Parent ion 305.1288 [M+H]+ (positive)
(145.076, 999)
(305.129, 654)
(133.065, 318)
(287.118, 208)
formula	C19H16N2O2
fragments	287.118 C19H15N2O+, 145.076 C9H9N2+, 133.065 C9H9O+
neutral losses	H2O (water) to 287.118
rdbe	13
smiles	c1cc2c(cc1CC(=O)Nc1cccc3cccnc13)CCO2
instrument	Orbitrap ID-X
collision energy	20% (normalized)
